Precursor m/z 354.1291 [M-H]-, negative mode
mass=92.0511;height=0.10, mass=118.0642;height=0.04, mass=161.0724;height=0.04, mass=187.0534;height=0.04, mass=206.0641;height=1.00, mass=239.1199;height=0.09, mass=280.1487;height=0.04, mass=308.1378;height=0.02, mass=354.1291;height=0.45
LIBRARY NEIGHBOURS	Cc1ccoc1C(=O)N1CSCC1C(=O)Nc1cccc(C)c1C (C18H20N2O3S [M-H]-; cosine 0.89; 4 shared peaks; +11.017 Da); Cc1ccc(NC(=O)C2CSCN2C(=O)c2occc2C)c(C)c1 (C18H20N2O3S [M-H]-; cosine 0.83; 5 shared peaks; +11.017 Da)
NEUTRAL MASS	355.1354
CANDIDATE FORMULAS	C17H26NO3PS (-2.0 ppm), C24H18FNO (-2.4 ppm), C19H21N3O2S (+2.6 ppm); 71 CHNOPSFCl formulas within 10 ppm
FORMULA	C19H21N3O2S
RDBE	11
SMILES	C1(C(=O)Nc2ccc(C)c(C)c2)CSCN1C(=O)c1ccc(C)nc1
INSTRUMENT	Bruker timsTOF Pro 2
COLLISION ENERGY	20/40/60 eV combined
CCS	194.2
